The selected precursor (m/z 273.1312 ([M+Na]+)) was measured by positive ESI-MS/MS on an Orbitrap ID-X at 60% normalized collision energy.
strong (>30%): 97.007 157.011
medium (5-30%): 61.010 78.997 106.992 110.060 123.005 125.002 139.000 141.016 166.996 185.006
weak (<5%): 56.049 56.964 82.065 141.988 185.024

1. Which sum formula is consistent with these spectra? C12H18N4O2
2. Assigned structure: Cc1nnc(N2CCCC(N3CCCC3=O)C2)o1
